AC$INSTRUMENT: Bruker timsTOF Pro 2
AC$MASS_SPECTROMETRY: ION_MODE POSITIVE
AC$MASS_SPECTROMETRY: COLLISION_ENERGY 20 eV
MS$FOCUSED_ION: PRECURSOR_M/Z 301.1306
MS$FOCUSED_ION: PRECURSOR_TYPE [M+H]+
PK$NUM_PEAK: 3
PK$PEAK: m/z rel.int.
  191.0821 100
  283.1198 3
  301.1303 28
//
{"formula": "C15H16N4O3", "rdbe": "10", "smiles": "O=C(Nc1ncccc1O)c1ccc(N2CCOCC2)nc1"}
